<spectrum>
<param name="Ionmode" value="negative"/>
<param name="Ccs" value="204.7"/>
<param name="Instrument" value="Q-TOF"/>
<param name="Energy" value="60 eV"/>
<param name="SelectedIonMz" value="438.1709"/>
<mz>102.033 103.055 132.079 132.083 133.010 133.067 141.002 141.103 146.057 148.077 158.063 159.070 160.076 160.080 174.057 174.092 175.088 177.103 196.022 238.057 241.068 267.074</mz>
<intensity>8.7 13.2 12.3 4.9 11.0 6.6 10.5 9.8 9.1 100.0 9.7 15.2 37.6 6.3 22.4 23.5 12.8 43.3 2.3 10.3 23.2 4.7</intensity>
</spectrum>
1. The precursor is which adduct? [M+HCOO]-
2. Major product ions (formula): 177.103 C10H13N2O-, 175.088 C10H11N2O-, 174.092 C11H12NO-, 160.076 C10H10NO-, 159.070 C10H9NO-, 148.077 C9H10NO-, 133.010 C8H5S-, 103.055 C8H7-
3. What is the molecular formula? C19H27N3O4S
4. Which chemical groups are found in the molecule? amide, sulfone, urea, benzene ring
5. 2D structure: O=C(NCCC(=O)N1CCS(=O)(=O)c2ccccc2C1)NC1CCCCC1
6. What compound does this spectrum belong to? 3-cyclohexyl-1-[3-(1,1-dioxo-2,3,4,5-tetrahydro-1lambda6,4-benzothiazepin-4-yl)-3-oxopropyl]urea
